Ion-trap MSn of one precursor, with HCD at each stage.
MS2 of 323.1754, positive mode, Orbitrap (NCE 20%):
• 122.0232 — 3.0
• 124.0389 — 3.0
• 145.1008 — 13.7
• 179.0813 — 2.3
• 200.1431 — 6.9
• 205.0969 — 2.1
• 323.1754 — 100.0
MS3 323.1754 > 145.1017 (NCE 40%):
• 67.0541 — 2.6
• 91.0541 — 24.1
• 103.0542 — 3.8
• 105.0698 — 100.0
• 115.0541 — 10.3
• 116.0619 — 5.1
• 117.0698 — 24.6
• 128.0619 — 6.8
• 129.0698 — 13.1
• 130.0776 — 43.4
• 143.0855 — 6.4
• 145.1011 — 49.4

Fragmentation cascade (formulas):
C20H23N2O2+ -(C9H10N2O2)-> C11H13+
Question: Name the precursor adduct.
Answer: [M+H]+
Question: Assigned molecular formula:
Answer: C20H22N2O2
Question: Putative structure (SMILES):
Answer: Cc1ccccc1C1CC(N(C(=O)c2cncc(O)c2)C2CC2)C1
Question: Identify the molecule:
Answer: N-cyclopropyl-5-hydroxy-N-[3-(2-methylphenyl)cyclobutyl]pyridine-3-carboxamide
